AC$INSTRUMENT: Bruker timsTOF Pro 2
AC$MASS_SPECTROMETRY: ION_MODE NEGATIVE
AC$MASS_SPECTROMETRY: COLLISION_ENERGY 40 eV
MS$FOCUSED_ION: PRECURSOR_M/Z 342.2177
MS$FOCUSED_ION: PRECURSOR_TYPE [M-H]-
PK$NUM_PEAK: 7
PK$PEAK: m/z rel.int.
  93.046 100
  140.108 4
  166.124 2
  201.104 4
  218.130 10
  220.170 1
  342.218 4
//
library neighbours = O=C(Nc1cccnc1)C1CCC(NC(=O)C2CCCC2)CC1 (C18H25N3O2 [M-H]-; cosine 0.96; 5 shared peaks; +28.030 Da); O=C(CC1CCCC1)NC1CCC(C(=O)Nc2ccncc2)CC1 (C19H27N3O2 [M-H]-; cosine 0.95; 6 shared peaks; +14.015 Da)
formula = C20H29N3O2
groups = amide, pyridine
smiles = O=C(CC1CCCCC1)NC1CCC(C(=O)Nc2cccnc2)CC1
